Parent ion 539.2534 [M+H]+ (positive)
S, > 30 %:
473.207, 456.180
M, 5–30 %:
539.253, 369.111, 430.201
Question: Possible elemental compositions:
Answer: C28H35ClN6O3 (+0.4 ppm), C25H35F5N2O5 (-0.9 ppm), C33H34N2O5 (-1.2 ppm), C21H37F2N6O6P (-3.5 ppm); 192 CHNOPSFCl formulas within 5 ppm
Question: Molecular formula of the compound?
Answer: C28H35ClN6O3
Question: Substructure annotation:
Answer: amide; methoxy; tertiary amine; aniline nitrogen; benzene ring; morpholine; pyrimidine
Question: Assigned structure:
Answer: COc1c(Nc2ncc(Cl)c(NC3C4C=CC(C4)C3C(N)=O)n2)ccc2c1CCC(N1CCOCC1)CC2
Question: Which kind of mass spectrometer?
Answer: Orbitrap ID-X
Question: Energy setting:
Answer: NCE 30%
